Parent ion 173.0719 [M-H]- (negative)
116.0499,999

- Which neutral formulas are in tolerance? C10H10N2O (-0.8 ppm)
- What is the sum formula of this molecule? C10H10N2O
- Composition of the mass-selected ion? C10H9N2O-
- Pathway/superclass/class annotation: Alkaloids / Tryptophan alkaloids / Simple indole alkaloids
- Write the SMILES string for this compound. CNC(=O)c1cc2ccccc2[nH]1
- Name: N-methyl-1H-indole-2-carboxamide
- It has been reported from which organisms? Neosartorya pseudofischeri, Aspergillus fischeri
- Instrument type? Orbitrap ID-X
- Which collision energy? NCE 45
